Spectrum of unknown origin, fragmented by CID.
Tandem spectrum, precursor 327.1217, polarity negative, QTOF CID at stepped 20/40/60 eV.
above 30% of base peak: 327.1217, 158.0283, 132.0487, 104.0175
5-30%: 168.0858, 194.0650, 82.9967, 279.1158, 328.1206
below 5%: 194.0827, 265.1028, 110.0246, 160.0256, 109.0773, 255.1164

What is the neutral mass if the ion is [M-H]-? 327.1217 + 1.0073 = 328.1290 Da.
10 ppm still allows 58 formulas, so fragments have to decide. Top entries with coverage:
C10H19F3N6OS -1.0 ppm, 93%
C15H24N2O2S2 +3.2 ppm, 96%
C12H22F2N2O4S +6.5 ppm, 91%
Fragment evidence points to C15H24N2O2S2; deviation +3.2 ppm, 5 rings plus double bonds.
The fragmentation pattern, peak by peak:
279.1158 C14H19N2O2S-, loss of CH4S
265.1028 C13H17N2O2S-, loss of C2H6S
194.0650 C10H12NOS-, loss of C5H11NOS
168.0858 C9H14NS-, loss of C6H9NO2S
158.0283 C6H8NO2S-, loss of C9H15NS
132.0487 C5H10NOS-, loss of C10H13NOS
110.0246 C5H4NO2-, loss of C10H19NS2
104.0175 C3H6NOS-, loss of C12H17NOS
82.9967 C4H3S-, loss of C11H20N2O2S
Correct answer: CC(C)CC(NC(=O)NCC1(O)CCSC1)c1cccs1 with formula C15H24N2O2S2
